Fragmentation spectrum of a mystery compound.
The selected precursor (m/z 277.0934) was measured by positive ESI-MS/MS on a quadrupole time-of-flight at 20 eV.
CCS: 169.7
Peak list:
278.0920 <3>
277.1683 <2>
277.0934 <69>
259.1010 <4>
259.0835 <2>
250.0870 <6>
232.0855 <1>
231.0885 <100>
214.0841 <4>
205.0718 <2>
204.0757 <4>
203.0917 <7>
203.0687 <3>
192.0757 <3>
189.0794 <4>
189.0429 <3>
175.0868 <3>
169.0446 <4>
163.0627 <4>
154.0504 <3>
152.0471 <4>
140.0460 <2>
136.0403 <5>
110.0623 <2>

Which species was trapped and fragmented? [M+H]+
Which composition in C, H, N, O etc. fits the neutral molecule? C12H12N4O4
Structure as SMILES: O=C(O)Cn1cc(NC(=O)c2cc(C3CC3)on2)cn1
